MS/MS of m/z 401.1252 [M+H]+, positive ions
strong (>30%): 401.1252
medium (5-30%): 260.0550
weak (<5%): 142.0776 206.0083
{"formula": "C17H19F3N4O2S", "fragments": "260.0550 C11H12F2NO2S+, 206.0083 C7H6F2NO2S+, 142.0776 C6H9FN3+", "rdbe": "9", "groups": "sulfonamide, benzene ring, piperidine, pyrimidine, aryl fluoride", "smiles": "Cc1ncnc(N(C)C2CCCN(S(=O)(=O)c3cc(F)cc(F)c3)C2)c1F", "instrument": "Orbitrap ID-X", "collision_energy": "20% (normalized)"}
